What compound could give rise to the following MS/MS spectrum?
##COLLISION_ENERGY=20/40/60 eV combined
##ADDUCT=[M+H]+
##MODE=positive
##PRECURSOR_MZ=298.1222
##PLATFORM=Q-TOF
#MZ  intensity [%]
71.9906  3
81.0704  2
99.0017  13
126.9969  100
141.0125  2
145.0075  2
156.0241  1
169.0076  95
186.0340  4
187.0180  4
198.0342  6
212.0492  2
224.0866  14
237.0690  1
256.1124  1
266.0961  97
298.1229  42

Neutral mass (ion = [M+H]+): 298.1222 - 1.0073 = 297.1149 Da.
Accurate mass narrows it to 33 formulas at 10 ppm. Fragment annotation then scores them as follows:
C13H19N3O3S +0.7 ppm, 100%
C12H21ClFNO4 +2.1 ppm, 99%
C9H15N9OS +9.7 ppm, 99%
Taking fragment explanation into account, C13H19N3O3S ranks highest (+0.7 ppm; RDBE 6).
Explaining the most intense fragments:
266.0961 C12H16N3O2S+, loss of methanol (CH4O)
224.0866 C10H14N3OS+, loss of C3H6O2
198.0342 C7H8N3O2S+, loss of C6H12O
186.0340 C6H8N3O2S+, loss of C7H12O
169.0076 C6H5N2O2S+, loss of C7H15NO
126.9969 C4H3N2OS+, loss of C9H17NO2
99.0017 C3H3N2S+, loss of C10H17NO3
What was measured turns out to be COC1CCCN(C(=O)c2csc(NC(C)=O)n2)CC1, i.e. C13H19N3O3S.
